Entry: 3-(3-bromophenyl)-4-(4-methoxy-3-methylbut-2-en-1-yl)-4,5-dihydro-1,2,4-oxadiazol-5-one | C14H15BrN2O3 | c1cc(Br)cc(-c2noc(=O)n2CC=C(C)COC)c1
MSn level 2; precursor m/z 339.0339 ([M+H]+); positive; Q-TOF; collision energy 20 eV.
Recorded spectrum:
strong (>30%): 99.0819 184.0988 236.0067
medium (5-30%): 136.1121 154.9471 169.0751 183.0941 185.1109 208.9743 249.0040 265.0165 307.0051 339.0337
Ion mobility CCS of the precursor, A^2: 165.6
